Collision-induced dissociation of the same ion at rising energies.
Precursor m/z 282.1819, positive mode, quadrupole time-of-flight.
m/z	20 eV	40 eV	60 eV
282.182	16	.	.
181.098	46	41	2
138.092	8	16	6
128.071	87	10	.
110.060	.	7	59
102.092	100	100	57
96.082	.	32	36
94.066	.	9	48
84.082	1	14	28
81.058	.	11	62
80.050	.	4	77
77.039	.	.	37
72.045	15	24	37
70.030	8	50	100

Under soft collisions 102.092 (C5H12NO+) leads; under hard collisions 70.030 (C3H4NO+) leads.
Which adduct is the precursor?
[M+H]+
Peak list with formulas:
181.098 C9H13N2O2+, 138.092 C8H12NO+, 128.071 C6H10NO2+, 110.060 C6H8NO+, 102.092 C5H12NO+, 96.082 C6H10N+, 94.066 C6H8N+, 84.082 C5H10N+
Give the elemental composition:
C14H23N3O3
Proposed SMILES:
C(NC(=O)N1CCOCC1C)C(C)c1c(C)noc1C
Molecule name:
N-[2-(3,5-dimethyl-1,2-oxazol-4-yl)propyl]-3-methylmorpholine-4-carboxamide
